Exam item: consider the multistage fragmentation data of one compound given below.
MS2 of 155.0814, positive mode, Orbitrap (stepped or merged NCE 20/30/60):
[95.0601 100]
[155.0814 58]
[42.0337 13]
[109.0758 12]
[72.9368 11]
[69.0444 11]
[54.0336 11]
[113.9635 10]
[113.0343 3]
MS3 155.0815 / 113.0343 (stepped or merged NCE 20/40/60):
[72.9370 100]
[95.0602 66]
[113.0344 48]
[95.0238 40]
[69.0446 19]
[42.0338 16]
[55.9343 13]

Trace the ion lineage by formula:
C7H11N2O2+, minus C3H6 gives C4H5N2O2+
adduct	[M+H]+
formula	C7H10N2O2
smiles	Cn1cc(CCC(=O)O)cn1
